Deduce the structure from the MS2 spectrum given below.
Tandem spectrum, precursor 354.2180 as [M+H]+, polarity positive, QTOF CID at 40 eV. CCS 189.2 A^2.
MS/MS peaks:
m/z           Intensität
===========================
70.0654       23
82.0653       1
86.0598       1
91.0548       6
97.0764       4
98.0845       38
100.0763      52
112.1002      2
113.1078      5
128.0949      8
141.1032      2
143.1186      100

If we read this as [M+H]+, the neutral should be 354.2180 - 1.0073 = 353.2107 Da.
31 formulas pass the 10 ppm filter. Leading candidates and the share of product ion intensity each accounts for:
C21H27N3O2 +1.1 ppm, 99%
C18H28FN3O3 -2.1 ppm, 99%
C14H24FN9O +5.5 ppm, 100%
C10H27N9O5 -7.9 ppm, 97%
C18H31N3O2S -8.4 ppm, 99%
Candidates C21H27N3O2 and C14H24FN9O explain the spectrum equally; C21H27N3O2 is correct (+1.1 ppm, RDBE 10).
Assigned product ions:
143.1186 C7H15N2O+, loss of C14H13NO
128.0949 C6H12N2O+, loss of C15H16NO
113.1078 C6H13N2+, loss of C15H15NO2
100.0763 C5H10NO+, loss of C16H18N2O
98.0845 C5H10N2+, loss of C16H18NO2
91.0548 C7H7+, loss of C14H21N3O2; benzyl/tropylium
70.0654 C4H8N+, loss of C17H20N2O2
Output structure O=C(CN1CCN(CCO)CC1)N(Cc1ccccc1)c1ccccc1, formula C21H27N3O2.
